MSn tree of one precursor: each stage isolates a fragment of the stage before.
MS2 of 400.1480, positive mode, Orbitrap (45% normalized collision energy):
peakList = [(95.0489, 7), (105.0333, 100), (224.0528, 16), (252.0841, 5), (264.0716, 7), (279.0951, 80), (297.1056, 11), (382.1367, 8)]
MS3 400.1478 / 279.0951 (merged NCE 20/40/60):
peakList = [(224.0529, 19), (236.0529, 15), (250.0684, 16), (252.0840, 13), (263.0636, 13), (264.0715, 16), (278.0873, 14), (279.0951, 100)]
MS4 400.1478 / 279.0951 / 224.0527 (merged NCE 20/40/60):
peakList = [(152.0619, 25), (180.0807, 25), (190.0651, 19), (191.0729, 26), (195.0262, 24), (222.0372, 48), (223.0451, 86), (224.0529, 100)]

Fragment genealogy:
C24H22N3OS+, minus C7H7NO gives C17H15N2S+, minus C3H5N gives C14H10NS+
What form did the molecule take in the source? [M+H]+
Give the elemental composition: C24H21N3OS
Class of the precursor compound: Benzene and substituted derivatives / Benzoic acids and derivatives
Annotation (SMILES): c1(-c2ccnc(NC(=O)c3ccccc3)c2)sc(CC)nc1-c1cccc(C)c1
